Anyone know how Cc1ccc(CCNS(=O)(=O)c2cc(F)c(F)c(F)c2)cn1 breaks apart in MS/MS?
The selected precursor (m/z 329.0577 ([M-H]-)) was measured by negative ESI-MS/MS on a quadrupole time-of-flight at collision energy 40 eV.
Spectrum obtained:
# High (over 30%)
131.0113 / 146.0224 / 194.9734 / 209.9844
# Mid (5 to 30%)
106.0660 / 111.0053 / 147.0065
